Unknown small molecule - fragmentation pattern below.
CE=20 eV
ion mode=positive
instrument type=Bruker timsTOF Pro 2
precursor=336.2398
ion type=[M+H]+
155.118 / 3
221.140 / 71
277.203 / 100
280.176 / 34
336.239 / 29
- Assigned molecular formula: C17H29N5O2
- Annotated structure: CC(C)(C)n1nc(C)cc1NC(=O)CN1CCCCC1CC(N)=O
- Any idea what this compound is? N-(1-tert-butyl-3-methyl-1H-pyrazol-5-yl)-2-[2-(carbamoylmethyl)piperidin-1-yl]acetamide
